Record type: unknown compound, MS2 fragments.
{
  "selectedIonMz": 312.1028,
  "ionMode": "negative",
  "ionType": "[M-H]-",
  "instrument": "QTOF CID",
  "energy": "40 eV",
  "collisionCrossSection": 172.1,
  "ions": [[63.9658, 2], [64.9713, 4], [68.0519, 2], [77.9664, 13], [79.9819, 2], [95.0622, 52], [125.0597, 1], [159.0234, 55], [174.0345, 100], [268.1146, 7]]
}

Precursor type [M-H]-; M(neutral) = 312.1028 + 1.0073 = 313.1101 Da.
Got 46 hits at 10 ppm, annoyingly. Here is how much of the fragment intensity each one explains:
C13H19N3O4S +1.4 ppm, 99%
C10H20FN3O5S -2.2 ppm, 99%
C11H24NO5PS -3.8 ppm, 99%
Fragment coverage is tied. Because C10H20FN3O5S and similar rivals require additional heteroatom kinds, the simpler C13H19N3O4S is chosen (+1.4 ppm; RDBE 6).
Fragment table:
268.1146 C12H18N3O2S-, loss of carbon dioxide (CO2)
174.0345 C5H8N3O2S-, loss of C8H10O2
159.0234 C5H7N2O2S-, loss of C8H11NO2
95.0622 C5H7N2-, loss of C8H11NO4S
77.9664 NO2S-, loss of C13H18N2O2
Pieces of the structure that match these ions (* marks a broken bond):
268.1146 *C1CC12CCN(S(=O)(=O)c1c(C)cnn1C)CC2
174.0345 *N(*)S(=O)(=O)c1c(C)cnn1C
159.0234 *S(=O)(=O)c1c(C)cnn1C
95.0622 *c1c(C)cnn1C
Verdict: Cc1cnn(C)c1S(=O)(=O)N1CCC2(CC1)CC2C(=O)O (formula C13H19N3O4S).
